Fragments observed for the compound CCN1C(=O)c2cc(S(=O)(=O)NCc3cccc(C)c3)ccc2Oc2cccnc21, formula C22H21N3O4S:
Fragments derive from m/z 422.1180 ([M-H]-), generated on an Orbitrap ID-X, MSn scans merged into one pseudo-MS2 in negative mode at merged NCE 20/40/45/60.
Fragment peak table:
41.0031 31
41.9984 8
63.9620 13
64.9698 34
106.0299 9
132.0330 11
133.0408 100
145.0408 11
161.0720 82
212.0828 11
226.0747 6
239.0825 26
252.0775 6
253.0855 52
303.0452 7
422.1180 64
